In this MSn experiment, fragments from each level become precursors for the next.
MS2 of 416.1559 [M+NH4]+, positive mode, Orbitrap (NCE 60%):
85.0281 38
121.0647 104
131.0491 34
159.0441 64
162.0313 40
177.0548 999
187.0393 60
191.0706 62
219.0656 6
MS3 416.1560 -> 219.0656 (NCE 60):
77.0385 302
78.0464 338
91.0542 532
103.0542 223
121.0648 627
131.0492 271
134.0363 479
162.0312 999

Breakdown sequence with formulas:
C18H26NO10+ -(C6H15NO6)-> C12H11O4+
Q: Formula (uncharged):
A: C18H22O10
Q: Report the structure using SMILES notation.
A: C1(Oc2c(CCC(=O)O)c(OC)cc3occc23)OC(CO)C(O)C(O)C1O
